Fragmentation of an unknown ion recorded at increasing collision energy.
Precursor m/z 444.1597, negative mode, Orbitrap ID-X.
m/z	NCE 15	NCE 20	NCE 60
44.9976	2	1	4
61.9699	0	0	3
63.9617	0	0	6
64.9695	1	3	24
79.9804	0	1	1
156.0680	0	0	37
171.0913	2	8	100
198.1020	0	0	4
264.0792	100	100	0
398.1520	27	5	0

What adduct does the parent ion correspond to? [M+HCOO]-
So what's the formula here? C21H25N3O3S
In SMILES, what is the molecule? COc1ccc(CCS(=O)(=O)NCCc2ccc(-c3ccnn3C)cc2)cc1
